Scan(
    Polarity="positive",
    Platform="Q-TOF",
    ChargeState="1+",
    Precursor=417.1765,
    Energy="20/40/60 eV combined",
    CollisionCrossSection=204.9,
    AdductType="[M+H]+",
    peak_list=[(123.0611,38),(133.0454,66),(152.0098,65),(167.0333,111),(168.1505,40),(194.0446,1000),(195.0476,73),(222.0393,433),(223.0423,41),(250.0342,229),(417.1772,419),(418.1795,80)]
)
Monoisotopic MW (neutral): 416.1682. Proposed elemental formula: C21H25FN4O2S. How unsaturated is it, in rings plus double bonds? 11. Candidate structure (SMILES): CCc1c(NC(=O)Cn2c(-c3ccc(F)cc3)c(C)sc2=O)cnn1CC(C)C.
